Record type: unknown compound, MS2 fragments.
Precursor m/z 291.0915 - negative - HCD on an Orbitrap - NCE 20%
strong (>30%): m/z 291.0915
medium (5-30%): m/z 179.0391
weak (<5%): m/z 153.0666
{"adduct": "[M-H]-", "neutral_mass": "292.0994", "formula": "C13H16N4O2S", "smiles": "c1(NC(=O)C2CCOCC2)nc(-c2cnn(C)c2)cs1"}
